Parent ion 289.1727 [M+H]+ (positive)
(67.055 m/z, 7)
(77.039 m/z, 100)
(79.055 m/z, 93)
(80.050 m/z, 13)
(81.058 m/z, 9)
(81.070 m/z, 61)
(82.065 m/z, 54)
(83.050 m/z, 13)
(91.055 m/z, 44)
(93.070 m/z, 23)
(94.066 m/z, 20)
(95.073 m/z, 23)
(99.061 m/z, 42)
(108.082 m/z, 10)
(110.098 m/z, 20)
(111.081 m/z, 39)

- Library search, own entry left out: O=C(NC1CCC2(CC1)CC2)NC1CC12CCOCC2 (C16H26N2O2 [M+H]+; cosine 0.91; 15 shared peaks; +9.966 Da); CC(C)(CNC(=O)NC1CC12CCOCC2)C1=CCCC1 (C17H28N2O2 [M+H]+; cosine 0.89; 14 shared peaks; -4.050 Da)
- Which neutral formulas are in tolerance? C7H22F2N8S (-0.7 ppm), C14H22F2N2O2 (+1.7 ppm), C11H23F3N2O3 (-2.3 ppm), C9H23ClF2N6 (+4.7 ppm), C16H29ClS (-8.4 ppm); 14 CHNOPSFCl formulas within 10 ppm
- Proposed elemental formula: C14H22F2N2O2
- What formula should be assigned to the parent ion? C14H23F2N2O2+
- Write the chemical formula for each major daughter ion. 111.081 C7H11O+, 99.061 C6H8F+, 95.073 C6H9N+, 93.070 C7H9+, 82.065 C5H8N+, 81.070 C6H9+, 79.055 C6H7+, 77.039 C6H5+
- Degrees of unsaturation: 4
- Contained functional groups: urea
- Which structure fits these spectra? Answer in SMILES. O=C(NC1CCC(F)(F)CC1)NC1CC12CCOCC2
- Instrument: Bruker timsTOF Pro 2
- CE: 60 eV
- CCS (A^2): 168.7
